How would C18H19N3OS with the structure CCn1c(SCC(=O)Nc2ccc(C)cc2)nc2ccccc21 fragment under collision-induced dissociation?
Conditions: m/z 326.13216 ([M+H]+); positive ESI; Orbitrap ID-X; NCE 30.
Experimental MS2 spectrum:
strong (>30%)	219.05863
medium (5-30%)	176.10703	191.06362
weak (<5%)	308.12171	326.13239
